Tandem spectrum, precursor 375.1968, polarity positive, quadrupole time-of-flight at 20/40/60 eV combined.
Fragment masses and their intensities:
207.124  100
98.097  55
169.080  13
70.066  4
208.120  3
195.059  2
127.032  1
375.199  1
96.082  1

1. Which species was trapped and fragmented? [M+H]+
2. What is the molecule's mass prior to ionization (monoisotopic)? 374.1889
3. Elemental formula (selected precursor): C18H27N6OS+
4. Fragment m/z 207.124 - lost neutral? C8H12N2S
5. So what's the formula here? C18H26N6OS
6. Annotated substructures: tertiary amine; urea; piperidine; pyrazole; thiazole
7. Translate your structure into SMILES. CC1CCc2nc(NC(=O)Nc3ccn(C4CCN(C)CC4)n3)sc2C1
